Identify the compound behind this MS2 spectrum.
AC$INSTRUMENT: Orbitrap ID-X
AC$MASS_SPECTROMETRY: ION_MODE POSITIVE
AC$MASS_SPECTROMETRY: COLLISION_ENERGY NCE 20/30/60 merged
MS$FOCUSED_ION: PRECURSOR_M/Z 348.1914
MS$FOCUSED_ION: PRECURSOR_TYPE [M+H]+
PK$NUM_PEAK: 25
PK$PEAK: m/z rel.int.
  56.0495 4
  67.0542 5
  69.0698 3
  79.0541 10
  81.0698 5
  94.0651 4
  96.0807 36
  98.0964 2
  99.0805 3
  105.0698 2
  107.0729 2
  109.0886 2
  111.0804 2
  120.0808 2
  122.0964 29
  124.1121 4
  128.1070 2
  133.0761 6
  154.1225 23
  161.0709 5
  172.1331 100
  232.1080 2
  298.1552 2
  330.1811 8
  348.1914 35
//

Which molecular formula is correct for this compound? C18H25N3O4
Annotated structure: COCC1(O)CCN(C(C)C(=O)N2CC(=O)Nc3ccccc32)CC1
